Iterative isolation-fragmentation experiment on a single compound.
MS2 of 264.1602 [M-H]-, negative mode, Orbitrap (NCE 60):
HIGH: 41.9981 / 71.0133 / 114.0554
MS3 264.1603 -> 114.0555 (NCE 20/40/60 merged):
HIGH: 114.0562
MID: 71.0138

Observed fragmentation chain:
C15H22NO3- -(C10H14O)-> C5H8NO2-
formula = C15H23NO3
smiles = CC(C)=CC1C(C(=O)NC2CC(C(=O)O)C2)C1(C)C
